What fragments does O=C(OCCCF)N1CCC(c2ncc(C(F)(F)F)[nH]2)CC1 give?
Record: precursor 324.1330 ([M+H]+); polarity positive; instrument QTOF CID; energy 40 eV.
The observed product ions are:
{"peak_list": [[149.032,3],[163.067,3],[168.050,3],[175.049,7],[183.074,30],[187.049,2],[188.056,4],[203.080,100],[220.106,3],[226.079,5],[246.086,49]]}
CCS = 164.4
